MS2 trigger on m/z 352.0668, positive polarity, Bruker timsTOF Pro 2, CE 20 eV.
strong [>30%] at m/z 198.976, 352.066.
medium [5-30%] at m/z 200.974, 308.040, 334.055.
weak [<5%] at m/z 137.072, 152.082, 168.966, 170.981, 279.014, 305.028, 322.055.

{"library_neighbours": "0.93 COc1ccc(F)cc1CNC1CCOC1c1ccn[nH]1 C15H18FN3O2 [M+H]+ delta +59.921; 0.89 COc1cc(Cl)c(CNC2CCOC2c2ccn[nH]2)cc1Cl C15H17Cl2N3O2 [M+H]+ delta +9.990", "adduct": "[M+H]+", "neutral_mass": "351.0582", "formula": "C15H18BrN3O2", "fragments": "334.055 C15H17BrN3O+; 308.040 C13H15BrN3O+; 198.976 C8H8BrO+; 137.072 C7H9N2O+", "smiles": "COc1ccc(Br)cc1CNC1CCOC1c1ccn[nH]1"}
